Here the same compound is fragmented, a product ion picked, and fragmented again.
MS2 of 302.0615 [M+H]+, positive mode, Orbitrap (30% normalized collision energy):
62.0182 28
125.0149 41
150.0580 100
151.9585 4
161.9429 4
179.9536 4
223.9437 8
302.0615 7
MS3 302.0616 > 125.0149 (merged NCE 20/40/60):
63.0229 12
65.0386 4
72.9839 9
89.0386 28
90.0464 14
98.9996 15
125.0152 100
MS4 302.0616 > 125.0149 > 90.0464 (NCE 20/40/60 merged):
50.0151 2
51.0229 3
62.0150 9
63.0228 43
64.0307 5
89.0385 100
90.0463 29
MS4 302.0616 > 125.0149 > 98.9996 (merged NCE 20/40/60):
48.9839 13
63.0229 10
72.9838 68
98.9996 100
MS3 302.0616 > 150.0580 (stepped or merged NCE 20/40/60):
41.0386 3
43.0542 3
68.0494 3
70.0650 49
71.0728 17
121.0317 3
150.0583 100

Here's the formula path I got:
C13H17ClNO3S+ -(C6H11NO3S)-> C7H6Cl+ -(Cl)-> C7H6+
C13H17ClNO3S+ -(C6H11NO3S)-> C7H6Cl+ -(C2H2)-> C5H4Cl+
C13H17ClNO3S+ -(C8H5ClO)-> C5H12NO2S+
1. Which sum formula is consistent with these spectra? C13H16ClNO3S
2. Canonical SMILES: c1(CC(=O)N2CCC(S(C)(=O)=O)C2)ccccc1Cl
